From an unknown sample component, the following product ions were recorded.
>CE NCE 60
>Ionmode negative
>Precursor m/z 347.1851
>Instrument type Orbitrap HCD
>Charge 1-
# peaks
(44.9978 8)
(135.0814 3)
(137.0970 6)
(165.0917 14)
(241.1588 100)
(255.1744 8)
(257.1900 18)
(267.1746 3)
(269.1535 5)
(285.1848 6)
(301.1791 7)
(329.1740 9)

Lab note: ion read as [M-H]-, so M = 347.1851 + 1.0073 = 348.1924 Da.
There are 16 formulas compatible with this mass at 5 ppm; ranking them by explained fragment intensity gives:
C20H28O5 -3.7 ppm, 100%
C14H29N4O4P -0.8 ppm, 98%
C15H29ClN4O3 -1.3 ppm, 98%
C13H25FN6O4 +0.7 ppm, 95%
C20H28O5 explains the most fragment signal, so it is taken as the formula (-3.7 ppm, 7 rings plus double bonds).
Going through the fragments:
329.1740 C20H25O4-, loss of water (H2O)
301.1791 C19H25O3-, loss of formic acid (or H2O + CO) (CH2O2)
285.1848 C19H25O2-, loss of CH2O3
257.1900 C18H25O-, loss of C2H2O4
255.1744 C18H23O-, loss of C2H4O4
241.1588 C17H21O-, loss of C3H6O4
165.0917 C10H13O2-, loss of C10H14O3
137.0970 C9H13O-, loss of C11H14O4
44.9978 CHO2-, loss of C19H26O3
Structure: C=C1CC2(C(=O)O)CC1CCC2C1(C)CCCC2(C)C(=O)OC(O)C21 (C20H28O5).
To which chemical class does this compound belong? Terpene lactones
